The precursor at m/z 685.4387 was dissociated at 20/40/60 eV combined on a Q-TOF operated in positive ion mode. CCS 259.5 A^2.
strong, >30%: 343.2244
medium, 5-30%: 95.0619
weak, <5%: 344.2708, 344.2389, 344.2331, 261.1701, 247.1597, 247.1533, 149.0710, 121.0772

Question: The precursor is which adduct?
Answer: [2M+H]+
Question: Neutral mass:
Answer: 342.2168
Question: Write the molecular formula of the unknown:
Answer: C18H26N6O
Question: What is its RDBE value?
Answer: 9
Question: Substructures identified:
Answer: amide; tertiary amine; pyridine; pyrazole
Question: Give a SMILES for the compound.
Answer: CN(C)c1ccc(C(=O)N2CCCN(Cc3cnn(C)c3)CC2)nc1
